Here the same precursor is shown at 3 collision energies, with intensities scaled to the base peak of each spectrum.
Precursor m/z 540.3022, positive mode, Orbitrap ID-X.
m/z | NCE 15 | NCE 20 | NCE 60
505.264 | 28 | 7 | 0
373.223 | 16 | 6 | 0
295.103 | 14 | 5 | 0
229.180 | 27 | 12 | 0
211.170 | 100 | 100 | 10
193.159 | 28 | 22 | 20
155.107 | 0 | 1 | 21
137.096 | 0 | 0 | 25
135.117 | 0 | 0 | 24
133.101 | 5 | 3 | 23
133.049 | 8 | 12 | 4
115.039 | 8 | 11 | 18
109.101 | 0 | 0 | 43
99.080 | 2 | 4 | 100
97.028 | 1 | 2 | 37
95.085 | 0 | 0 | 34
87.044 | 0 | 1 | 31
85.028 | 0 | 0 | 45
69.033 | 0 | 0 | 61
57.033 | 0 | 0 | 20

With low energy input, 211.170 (C13H23O2+) is the prominent product ion; with high energy input, 99.080 (C6H11O+) is.
adduct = [M+NH4]+
fragments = 505.264 C24H41O11+, 373.223 C19H33O7+, 295.103 C11H19O9+, 229.180 C13H25O3+, 211.170 C13H23O2+, 193.159 C13H21O+, 155.107 C9H15O2+, 137.096 C9H13O+
formula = C24H42O12
smiles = CC1CCC2(O1)C(C)(C)CC(OC1OC(COC3OCC(O)(CO)C3O)C(O)C(O)C1O)CC2(C)O
